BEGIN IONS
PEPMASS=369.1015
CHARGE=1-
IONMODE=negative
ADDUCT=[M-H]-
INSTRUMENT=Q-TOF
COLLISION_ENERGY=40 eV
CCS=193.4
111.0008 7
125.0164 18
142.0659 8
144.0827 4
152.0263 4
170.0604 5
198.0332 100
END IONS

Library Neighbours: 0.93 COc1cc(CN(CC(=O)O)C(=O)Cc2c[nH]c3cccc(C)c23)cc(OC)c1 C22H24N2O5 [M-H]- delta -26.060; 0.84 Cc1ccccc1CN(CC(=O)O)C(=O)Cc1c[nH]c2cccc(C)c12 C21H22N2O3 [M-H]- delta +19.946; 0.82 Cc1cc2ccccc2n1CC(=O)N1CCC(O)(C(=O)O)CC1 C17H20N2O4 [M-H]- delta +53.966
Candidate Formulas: C20H19ClN2O3 (+1.0 ppm), C15H28Cl2N2S2 (+4.5 ppm), C11H18N10OS2 (-5.1 ppm); 129 CHNOPSFCl formulas within 10 ppm
Formula: C20H19ClN2O3
Fragments: 198.0332 C9H9ClNO2-; 170.0604 C11H8NO-; 152.0263 C8H7ClN-; 144.0827 C10H10N-; 142.0659 C10H8N-; 125.0164 C7H6Cl-; 111.0008 C6H4Cl-
Rdbe: 12
Smiles: Cc1cccc2[nH]cc(CC(=O)N(CC(=O)O)Cc3ccc(Cl)cc3)c12
